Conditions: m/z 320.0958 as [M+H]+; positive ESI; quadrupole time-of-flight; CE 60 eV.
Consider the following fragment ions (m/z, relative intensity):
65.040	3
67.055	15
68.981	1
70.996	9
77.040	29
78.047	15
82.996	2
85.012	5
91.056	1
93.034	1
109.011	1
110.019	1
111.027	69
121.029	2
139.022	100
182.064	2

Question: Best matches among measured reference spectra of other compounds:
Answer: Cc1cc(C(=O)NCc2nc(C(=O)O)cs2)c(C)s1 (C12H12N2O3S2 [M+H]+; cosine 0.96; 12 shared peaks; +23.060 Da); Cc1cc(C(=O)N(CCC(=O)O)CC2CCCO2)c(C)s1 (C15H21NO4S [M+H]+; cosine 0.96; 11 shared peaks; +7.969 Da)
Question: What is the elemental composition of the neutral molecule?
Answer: C16H17NO4S
Question: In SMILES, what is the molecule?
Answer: Cc1cc(C(=O)NCCOc2ccc(C(=O)O)cc2)c(C)s1
